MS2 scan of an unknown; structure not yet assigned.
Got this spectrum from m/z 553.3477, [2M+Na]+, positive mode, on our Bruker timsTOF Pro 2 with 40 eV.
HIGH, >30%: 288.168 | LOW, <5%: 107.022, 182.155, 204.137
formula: C14H23N3O2
groups: alcohol, tertiary amine, pyrrolidine
smiles: Cc1nnc(C2CC(O)CN2CC2CCCCC2)o1
